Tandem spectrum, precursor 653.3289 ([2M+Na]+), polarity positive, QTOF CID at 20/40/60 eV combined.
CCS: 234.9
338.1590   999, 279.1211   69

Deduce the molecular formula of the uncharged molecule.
C16H21N5O2
Write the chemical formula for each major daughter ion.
338.1590 C16H21N5NaO2+; 279.1211 C14H16N4NaO+
Structure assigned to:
2-{3-hydroxy-1-[(2-phenyl-2H-1,2,3-triazol-4-yl)methyl]piperidin-3-yl}acetamide
Structure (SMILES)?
C1(O)(CC(N)=O)CCCN(Cc2cnn(-c3ccccc3)n2)C1
